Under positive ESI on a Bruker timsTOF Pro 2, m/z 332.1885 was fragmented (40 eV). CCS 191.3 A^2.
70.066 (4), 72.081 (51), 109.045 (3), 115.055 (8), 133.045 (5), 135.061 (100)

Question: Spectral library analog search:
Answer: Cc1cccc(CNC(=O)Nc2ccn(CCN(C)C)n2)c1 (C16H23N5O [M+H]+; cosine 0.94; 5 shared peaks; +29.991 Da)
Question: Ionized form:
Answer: [M+H]+
Question: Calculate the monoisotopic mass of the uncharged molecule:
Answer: 331.1808
Question: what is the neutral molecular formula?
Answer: C17H22FN5O
Question: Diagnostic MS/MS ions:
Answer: 109.045 = fluorobenzyl
Question: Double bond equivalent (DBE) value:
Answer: 9
Question: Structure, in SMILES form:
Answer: CN(C)CCn1cc(NC(=O)NC2CCc3cc(F)ccc32)cn1
Question: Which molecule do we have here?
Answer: 3-{1-[2-(dimethylamino)ethyl]-1H-pyrazol-4-yl}-1-(5-fluoro-2,3-dihydro-1H-inden-1-yl)urea
